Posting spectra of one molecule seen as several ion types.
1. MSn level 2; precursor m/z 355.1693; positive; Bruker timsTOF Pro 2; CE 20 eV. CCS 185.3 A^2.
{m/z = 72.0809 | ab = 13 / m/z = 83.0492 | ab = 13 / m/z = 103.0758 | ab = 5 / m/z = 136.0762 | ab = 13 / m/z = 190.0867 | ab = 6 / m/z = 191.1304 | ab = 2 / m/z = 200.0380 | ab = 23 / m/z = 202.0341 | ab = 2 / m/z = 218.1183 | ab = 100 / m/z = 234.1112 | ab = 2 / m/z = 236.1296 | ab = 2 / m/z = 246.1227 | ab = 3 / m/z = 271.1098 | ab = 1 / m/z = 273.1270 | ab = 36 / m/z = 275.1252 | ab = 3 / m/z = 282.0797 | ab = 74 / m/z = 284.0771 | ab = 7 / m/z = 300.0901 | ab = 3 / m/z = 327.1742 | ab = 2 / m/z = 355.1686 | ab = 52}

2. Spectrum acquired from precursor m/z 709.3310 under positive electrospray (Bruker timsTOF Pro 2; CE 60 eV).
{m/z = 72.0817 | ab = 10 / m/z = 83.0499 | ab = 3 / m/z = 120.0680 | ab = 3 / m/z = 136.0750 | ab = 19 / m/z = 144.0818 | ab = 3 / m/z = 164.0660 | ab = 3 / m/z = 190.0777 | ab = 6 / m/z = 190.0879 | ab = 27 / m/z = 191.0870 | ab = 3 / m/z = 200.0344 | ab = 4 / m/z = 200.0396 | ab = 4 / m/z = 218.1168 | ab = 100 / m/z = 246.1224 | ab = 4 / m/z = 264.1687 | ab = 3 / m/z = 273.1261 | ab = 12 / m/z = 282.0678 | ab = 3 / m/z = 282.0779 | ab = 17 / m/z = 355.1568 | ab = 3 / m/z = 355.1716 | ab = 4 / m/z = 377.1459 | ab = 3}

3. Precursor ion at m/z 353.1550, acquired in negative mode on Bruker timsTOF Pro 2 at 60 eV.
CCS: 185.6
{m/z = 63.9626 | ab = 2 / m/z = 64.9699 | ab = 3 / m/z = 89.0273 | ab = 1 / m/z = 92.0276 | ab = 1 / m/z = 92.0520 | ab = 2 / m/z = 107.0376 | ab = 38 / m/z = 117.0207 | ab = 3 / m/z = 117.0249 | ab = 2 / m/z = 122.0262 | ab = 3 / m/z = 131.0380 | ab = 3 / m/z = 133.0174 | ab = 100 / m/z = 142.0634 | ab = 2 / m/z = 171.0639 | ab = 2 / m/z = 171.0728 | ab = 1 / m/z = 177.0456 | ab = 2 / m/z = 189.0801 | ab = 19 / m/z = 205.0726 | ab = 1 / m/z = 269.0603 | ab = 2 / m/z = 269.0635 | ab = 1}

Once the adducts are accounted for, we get 354.1620 from 355.1693 as [M+H]+, 354.1619 from 709.3310 as [2M+H]+, 354.1623 from 353.1550 as [M-H]-.
What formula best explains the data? C17H26N2O4S. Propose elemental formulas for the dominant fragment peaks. from the [M-H]- precursor, 189.0801 C11H11NO2-, 64.9699 HO2S-. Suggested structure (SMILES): CCOc1ccc(S(=O)(=O)N(CC)CC)cc1NC(=O)C1CCC1. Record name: N-[5-(diethylsulfamoyl)-2-ethoxyphenyl]cyclobutanecarboxamide.
